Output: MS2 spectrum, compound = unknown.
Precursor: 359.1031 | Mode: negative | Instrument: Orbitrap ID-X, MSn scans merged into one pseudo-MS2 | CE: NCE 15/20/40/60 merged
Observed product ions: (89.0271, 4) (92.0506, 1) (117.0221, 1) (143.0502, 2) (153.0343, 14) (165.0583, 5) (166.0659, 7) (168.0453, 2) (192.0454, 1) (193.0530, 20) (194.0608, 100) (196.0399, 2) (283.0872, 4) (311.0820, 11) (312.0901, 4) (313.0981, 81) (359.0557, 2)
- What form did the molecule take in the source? [M+HCOO]-
- Predicted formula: C20H14N2O2
- Enter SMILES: O=C(Nc1ccccc1)c1ccc2noc(-c3ccccc3)c2c1
- Library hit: N,3-diphenyl-2,1-benzoxazole-5-carboxamide
